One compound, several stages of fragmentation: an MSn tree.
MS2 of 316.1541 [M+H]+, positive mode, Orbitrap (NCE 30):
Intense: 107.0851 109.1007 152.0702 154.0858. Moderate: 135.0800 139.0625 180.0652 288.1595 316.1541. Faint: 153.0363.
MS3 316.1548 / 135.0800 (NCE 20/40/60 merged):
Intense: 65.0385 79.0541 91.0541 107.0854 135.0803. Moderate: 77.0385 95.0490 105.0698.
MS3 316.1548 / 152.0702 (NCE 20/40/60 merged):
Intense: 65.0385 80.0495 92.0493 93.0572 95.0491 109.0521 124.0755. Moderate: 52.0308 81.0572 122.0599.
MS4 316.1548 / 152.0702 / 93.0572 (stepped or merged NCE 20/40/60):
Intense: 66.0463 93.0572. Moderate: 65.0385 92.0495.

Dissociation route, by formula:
C18H22NO4+, minus C9H11NO3 gives C9H11O+
C18H22NO4+, minus C10H12O2 gives C8H10NO2+, minus C2H3O2 gives C6H7N+
1. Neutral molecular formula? C18H21NO4
2. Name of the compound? 2-(2,4-dimethoxyphenyl)-5,6-dimethyl-3a,4,7,7a-tetrahydro-1H-isoindole-1,3(2H)-dione
3. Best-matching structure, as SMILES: COc1ccc(N2C(=O)C3CC(C)=C(C)CC3C2=O)c(OC)c1
